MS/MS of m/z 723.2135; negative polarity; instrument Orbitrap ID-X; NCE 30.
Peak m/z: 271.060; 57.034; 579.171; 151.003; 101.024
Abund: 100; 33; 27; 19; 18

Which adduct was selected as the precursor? [M-H]-
Enter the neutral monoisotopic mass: 724.2215
Provide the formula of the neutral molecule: C33H40O18
Precursor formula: C33H39O18-
Peak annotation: 579.171 C27H31O14-; 271.060 C15H11O5-; 151.003 C7H3O4-; 101.024 C4H5O3-; 57.034 C3H5O-
How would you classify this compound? Phenylpropanoids and polyketides > Flavonoids > Flavonoid glycosides
Connectivity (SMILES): CC1OC(OC2C(Oc3cc(O)c4c(c3)OC(c3ccc(O)cc3)CC4=O)OC(COC(=O)CC(C)(O)CC(=O)O)C(O)C2O)C(O)C(O)C1O
What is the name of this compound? Melitidin
Which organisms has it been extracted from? Citrus reticulata, Citrus deliciosa
